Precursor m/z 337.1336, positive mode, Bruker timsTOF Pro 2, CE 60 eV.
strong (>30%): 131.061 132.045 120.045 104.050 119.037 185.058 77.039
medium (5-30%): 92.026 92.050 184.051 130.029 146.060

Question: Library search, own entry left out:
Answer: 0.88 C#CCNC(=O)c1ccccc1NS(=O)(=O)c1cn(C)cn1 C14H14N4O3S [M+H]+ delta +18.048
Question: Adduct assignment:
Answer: [M+H]+
Question: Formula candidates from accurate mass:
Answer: C15H17F5N2O (+0.7 ppm), C15H20N4O3S (+2.1 ppm), C12H18F6N2O2 (-2.7 ppm), C17H18F2N2O3 (-6.6 ppm), C8H20F3N6O3P (-7.0 ppm); 65 CHNOPSFCl formulas within 10 ppm
Question: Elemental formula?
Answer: C15H20N4O3S
Question: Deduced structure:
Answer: CCC(C)NC(=O)c1ccccc1NS(=O)(=O)c1cn(C)cn1
